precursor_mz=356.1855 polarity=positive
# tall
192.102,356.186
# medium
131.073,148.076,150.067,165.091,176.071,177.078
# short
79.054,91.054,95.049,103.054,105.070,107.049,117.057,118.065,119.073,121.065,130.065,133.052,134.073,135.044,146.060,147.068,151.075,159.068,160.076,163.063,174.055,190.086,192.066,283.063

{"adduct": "[M+H]+", "neutral_mass": "355.1784", "candidate_formulas": "C21H25NO4 (-0.4 ppm), C16H28F3NO2S (-3.0 ppm), C14H22F5N5 (-3.7 ppm); 22 CHNOPSFCl formulas within 5 ppm", "formula": "C21H25NO4", "fragments": "192.102 C11H14NO2+; 177.078 C10H11NO2+; 176.071 C10H10NO2+; 165.091 C10H13O2+; 150.067 C9H10O2+; 148.076 C9H10NO+; 131.073 C9H9N+; 130.065 C9H8N+", "diagnostic_ions": "91.054 = benzyl/tropylium", "class": "Alkaloids and derivatives > Protoberberine alkaloids and derivatives", "smiles": "COc1cc2c(cc1OC)C1Cc3ccc(OC)c(OC)c3CN1CC2", "name": "Rotundine", "instrument": "Orbitrap ID-X, MSn scans merged into one pseudo-MS2", "collision_energy": "stepped or merged NCE 20/40/45/60"}
